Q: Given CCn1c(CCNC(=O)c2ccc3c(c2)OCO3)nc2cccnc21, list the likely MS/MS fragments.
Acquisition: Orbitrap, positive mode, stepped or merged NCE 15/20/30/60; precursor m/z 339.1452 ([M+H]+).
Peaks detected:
ProductMz|rel_int|label
339.145|100|C18H19N4O3+
146.071|53|C8H8N3+
149.023|43|C8H5O3+
174.102|40|C10H12N3+
121.028|4|C7H5O2+
